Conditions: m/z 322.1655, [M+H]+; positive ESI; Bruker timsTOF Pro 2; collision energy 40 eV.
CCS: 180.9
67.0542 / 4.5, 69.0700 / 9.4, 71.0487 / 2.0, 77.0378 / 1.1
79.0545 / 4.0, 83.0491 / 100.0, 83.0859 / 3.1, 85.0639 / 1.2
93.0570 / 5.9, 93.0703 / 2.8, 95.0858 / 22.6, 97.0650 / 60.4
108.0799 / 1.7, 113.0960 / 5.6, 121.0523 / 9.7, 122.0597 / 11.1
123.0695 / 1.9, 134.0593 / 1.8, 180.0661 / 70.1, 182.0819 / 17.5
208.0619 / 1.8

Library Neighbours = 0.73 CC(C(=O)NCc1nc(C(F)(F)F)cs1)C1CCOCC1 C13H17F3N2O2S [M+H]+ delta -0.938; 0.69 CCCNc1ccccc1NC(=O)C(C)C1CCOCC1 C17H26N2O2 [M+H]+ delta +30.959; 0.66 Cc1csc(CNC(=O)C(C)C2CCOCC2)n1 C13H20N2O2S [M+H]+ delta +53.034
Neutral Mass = 321.1576
Formula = C17H23NO5
Smiles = Cc1cc(OCC(=O)O)ccc1NC(=O)C(C)C1CCOCC1
